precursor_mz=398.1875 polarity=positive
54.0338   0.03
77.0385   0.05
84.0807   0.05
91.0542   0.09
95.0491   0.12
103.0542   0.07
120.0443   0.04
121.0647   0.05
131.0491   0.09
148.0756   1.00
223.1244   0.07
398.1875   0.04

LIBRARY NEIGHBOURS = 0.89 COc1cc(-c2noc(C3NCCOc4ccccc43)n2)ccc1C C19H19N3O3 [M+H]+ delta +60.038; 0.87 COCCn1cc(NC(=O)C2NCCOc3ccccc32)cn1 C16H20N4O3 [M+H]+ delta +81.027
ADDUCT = [M+H]+
CANDIDATE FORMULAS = C22H24FN3O3 (+0.1 ppm), C13H26F2N7O3P (-0.1 ppm), C12H22F3N9O3 (+1.1 ppm), C17H28ClN7S (-3.3 ppm), C12H25F2N9O2S (-4.5 ppm); 43 CHNOPSFCl formulas within 5 ppm
FORMULA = C22H24FN3O3
PRECURSOR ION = C22H25FN3O3+
SMILES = O=C(NC1CCN(C(=O)C2NCCOc3ccccc32)CC1)c1ccc(F)cc1
INSTRUMENT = Orbitrap ID-X, MSn scans merged into one pseudo-MS2
COLLISION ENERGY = stepped or merged NCE 20/30/40/60
